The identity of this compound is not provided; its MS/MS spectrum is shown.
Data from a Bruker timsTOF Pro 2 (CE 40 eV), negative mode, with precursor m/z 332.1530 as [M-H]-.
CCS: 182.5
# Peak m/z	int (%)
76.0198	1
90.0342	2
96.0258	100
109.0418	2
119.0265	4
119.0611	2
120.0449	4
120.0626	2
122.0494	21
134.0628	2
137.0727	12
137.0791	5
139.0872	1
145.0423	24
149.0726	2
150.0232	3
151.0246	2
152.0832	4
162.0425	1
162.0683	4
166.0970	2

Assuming [M-H]-, what neutral mass results? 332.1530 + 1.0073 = 333.1603 Da.
10 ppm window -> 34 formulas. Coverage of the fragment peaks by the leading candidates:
C16H20FN5O2 +0.5 ppm, 99%
C13H21F2N5O3 -2.9 ppm, 99%
C11H21ClFN9 +3.1 ppm, 99%
C14H25FN3O3P -4.4 ppm, 98%
Spectrum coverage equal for C16H20FN5O2 and C13H21F2N5O3. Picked C16H20FN5O2, +0.5 ppm, RDBE 9.
The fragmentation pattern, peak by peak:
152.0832 C7H10N3O-, loss of C9H9FN2O
120.0449 C7H6NO-, loss of C9H13FN4O
96.0258 C5H3FN-, loss of C11H16N4O2
Proposed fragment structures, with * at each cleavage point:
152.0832 *c1noc(C2CCCN(*)C2)n1
96.0258 *c1ccncc1F
Correct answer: n1oc(C2CCCN(C(=O)NC(C)c3ccncc3F)C2)nc1C with formula C16H20FN5O2
